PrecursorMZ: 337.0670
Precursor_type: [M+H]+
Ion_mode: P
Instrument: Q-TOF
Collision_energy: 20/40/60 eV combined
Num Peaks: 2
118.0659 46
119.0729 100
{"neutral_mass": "336.0602", "formula": "C15H16N2O3S2", "groups": "amide; aniline nitrogen; sulfonamide; benzene ring; thiophene", "smiles": "CC(=O)NCc1ccc(S(=O)(=O)N2CCc3ccccc32)s1", "name": "N-{[5-(2,3-dihydro-1H-indole-1-sulfonyl)thiophen-2-yl]methyl}acetamide"}
